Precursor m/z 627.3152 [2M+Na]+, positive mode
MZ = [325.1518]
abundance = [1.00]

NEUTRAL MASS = 302.1630
FORMULA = C17H22N2O3
PRECURSOR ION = C34H44N4NaO6+
RDBE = 8
INSTRUMENT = Bruker timsTOF Pro 2
COLLISION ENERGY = 40 eV
CCS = 247.6
